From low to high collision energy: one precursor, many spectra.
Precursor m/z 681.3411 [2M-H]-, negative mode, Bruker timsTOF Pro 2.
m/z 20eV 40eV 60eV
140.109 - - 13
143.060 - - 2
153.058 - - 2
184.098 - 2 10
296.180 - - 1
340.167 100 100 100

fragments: 340.167 C19H22N3O3-, 184.098 C9H14NO3-, 140.109 C8H14NO-
formula: C19H23N3O3
smiles: CN(Cc1cnn(-c2ccccc2)c1)C(=O)C1CCCC(C(=O)O)C1
